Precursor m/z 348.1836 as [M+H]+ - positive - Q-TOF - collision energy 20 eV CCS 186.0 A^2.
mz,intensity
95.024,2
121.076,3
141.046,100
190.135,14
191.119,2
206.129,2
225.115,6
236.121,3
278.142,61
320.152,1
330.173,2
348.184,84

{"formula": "C17H22FN5O2", "smiles": "n1nc(C23CCC2CCN3C(=O)c2cnn(CCF)c2)oc1C(C)C"}
